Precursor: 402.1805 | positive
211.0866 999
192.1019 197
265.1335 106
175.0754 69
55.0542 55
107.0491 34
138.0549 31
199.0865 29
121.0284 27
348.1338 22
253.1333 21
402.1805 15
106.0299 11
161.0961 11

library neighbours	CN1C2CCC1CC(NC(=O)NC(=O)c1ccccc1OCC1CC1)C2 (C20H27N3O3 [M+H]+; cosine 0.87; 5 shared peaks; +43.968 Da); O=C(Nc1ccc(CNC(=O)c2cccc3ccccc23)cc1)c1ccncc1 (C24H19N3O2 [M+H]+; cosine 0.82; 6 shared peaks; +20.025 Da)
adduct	[M+H]+
candidate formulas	C24H23N3O3 (-1.8 ppm), C17H20FN9O2 (+2.1 ppm), C18H29Cl2N5O (-4.2 ppm); 54 CHNOPSFCl formulas within 5 ppm
formula	C24H23N3O3
smiles	O=C(Nc1ccc(CNC(=O)c2ccccc2OCC2CC2)cc1)c1ccncc1
instrument	Orbitrap ID-X
collision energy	NCE 20%
